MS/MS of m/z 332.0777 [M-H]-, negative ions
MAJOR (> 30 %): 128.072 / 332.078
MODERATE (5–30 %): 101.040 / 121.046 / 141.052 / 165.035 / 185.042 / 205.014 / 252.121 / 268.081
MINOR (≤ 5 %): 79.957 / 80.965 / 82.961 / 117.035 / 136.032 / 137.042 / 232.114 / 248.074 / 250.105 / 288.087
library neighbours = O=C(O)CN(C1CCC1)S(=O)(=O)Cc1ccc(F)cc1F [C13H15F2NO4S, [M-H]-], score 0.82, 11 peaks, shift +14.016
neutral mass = 333.0846
candidate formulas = C14H17F2NO4S (+1.0 ppm), C10H16N5O6P (+3.5 ppm), C8H18F2N5O3PS (+4.1 ppm), C8H18Cl2FN7O2 (-10.0 ppm); 73 CHNOPSFCl formulas within 10 ppm
formula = C14H17F2NO4S
precursor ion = C14H16F2NO4S-
smiles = O=C(O)C1CCCCN1S(=O)(=O)Cc1ccc(C(F)F)cc1
instrument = Bruker timsTOF Pro 2
collision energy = 20/40/60 eV combined
ccs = 171.9
